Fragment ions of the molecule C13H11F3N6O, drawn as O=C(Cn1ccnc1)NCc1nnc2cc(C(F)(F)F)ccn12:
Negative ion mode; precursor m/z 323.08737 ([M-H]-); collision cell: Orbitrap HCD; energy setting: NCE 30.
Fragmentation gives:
  [41.99808,6] [CNO-]
  [186.02801,100] [C7H3F3N3-]
  [235.04275,5]
  [240.02655,7]
  [241.03395,39] [C9H4F3N4O-]
  [242.04183,83] [C9H5F3N4O-]
  [303.08105,6] [C13H9F2N6O-]
  [323.08718,47] [C13H10F3N6O-]
